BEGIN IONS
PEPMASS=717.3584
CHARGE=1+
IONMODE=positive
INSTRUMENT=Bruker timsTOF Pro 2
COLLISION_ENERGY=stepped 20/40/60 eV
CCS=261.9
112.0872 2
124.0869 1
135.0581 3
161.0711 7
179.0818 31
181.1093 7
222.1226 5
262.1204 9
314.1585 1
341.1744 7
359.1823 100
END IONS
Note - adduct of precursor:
[2M+H]+
Mass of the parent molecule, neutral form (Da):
358.1753
What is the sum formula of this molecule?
C17H22N6O3
Annotated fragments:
359.1823 C17H23N6O3+; 222.1226 C11H16N3O2+; 181.1093 C8H13N4O+; 179.0818 C9H11N2O2+; 161.0711 C9H9N2O+
Anyone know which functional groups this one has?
amide, lactam, piperazine, pyrazole
Structure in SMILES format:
CC1Cc2c(C(=O)N3CCN(c4cnn(C)c4)C(=O)C3)n[nH]c2C(C)O1
